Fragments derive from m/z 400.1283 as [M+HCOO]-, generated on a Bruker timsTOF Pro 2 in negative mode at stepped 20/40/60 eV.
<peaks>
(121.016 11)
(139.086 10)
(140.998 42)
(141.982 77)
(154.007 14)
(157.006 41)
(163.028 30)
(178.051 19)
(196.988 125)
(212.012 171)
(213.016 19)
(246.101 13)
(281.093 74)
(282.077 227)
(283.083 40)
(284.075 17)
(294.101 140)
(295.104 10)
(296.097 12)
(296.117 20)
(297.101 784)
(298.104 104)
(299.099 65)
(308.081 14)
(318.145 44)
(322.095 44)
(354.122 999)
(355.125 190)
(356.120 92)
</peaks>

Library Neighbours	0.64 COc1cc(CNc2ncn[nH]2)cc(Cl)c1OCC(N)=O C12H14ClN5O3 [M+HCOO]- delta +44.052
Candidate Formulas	C16H22ClN3O4 (+0.6 ppm), C11H22ClF4N3O3 (+4.3 ppm), C7H18F5N9S (-7.1 ppm), C18H18FN5S (+9.6 ppm); 73 CHNOPSFCl formulas within 10 ppm
Formula	C16H22ClN3O4
Fragments	354.122 C16H21ClN3O4-; 297.101 C14H18ClN2O3-; 212.012 C9H7ClNO3-
Rdbe	7
Smiles	COc1cc(C(=O)N2CCCCC2CN)cc(Cl)c1OCC(N)=O
